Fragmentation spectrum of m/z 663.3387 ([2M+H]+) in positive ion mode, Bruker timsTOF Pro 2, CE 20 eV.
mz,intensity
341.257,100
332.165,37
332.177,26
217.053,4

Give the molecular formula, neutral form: C16H21N5O3
